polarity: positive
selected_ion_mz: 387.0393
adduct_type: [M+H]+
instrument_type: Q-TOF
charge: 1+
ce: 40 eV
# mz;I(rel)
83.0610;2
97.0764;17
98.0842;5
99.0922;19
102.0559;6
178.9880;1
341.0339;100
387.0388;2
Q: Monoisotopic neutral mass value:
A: 386.0315
Q: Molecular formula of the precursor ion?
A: C13H15ClF3N2O4S+
Q: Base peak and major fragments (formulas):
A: 341.0339 C12H13ClF3N2O2S+, 102.0559 C4H8NO2+, 99.0922 C5H11N2+, 98.0842 C5H10N2+, 97.0764 C5H9N2+
Q: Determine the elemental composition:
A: C13H14ClF3N2O4S
Q: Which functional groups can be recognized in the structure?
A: carboxylic acid; tertiary amine; sulfonamide; benzene ring; piperazine; trifluoromethyl; aryl chloride
Q: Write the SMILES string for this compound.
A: O=C(O)CN1CCN(S(=O)(=O)c2ccc(Cl)c(C(F)(F)F)c2)CC1
